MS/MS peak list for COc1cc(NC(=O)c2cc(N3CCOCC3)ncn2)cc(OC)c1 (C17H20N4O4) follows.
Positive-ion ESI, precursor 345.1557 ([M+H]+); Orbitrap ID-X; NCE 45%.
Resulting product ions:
327.1451 19 C17H19N4O3+
180.0656 4 C9H10NO3+
166.0976 3 C8H12N3O+
155.0702 12
137.0709 100
125.0596 4 C7H9O2+
122.0362 10 C7H6O2+
95.0490 3 C6H7O+
